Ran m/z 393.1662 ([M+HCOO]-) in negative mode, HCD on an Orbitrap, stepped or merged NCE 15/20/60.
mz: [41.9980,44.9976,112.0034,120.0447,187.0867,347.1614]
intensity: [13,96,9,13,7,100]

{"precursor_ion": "C19H25N2O7-", "formula": "C18H24N2O5", "rdbe": "8", "smiles": "COC(=O)C1CC(NC(=O)c2ccccc2)CN1C(=O)OC(C)(C)C"}
